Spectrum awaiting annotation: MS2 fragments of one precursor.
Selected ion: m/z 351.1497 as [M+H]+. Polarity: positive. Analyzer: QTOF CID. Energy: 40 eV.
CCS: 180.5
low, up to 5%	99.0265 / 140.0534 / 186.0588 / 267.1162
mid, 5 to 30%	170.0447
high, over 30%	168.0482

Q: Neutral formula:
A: C16H22N4O3S
Q: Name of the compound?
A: 2-[(2R,4R)-4-methoxy-1-[2-(2-methylpropyl)-1,3-thiazole-4-carbonyl]pyrrolidin-2-yl]-5-methyl-1,3,4-oxadiazole
Q: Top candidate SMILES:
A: COC1CC(c2nnc(C)o2)N(C(=O)c2csc(CC(C)C)n2)C1
